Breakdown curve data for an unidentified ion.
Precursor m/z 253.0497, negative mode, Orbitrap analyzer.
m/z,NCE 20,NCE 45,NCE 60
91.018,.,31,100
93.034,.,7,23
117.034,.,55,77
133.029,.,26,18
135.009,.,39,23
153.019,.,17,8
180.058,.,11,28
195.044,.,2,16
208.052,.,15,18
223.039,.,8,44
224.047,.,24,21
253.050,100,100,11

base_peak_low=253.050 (C15H9O4-); base_peak_high=91.018 (C6H3O-)
1. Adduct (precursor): [M-H]-
2. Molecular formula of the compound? C15H10O4
3. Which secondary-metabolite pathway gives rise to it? Shikimates and Phenylpropanoids / Flavonoids / Aurones
4. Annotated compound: Hispidol
5. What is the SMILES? O=C1C(=Cc2ccc(O)cc2)Oc2cc(O)ccc21
6. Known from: Retama raetam, Glycine max
